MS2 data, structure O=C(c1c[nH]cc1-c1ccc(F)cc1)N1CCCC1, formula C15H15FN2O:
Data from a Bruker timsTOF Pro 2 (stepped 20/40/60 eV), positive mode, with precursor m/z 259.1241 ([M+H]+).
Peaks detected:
98.0611	329	C5H8NO+
133.0457	429
140.0504	25
159.0482	21	C10H6FN+
160.0566	199	C10H7FN+
188.0514	559	C11H7FNO+
259.1253	999	C15H16FN2O+
Ion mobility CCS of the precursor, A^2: 156.7
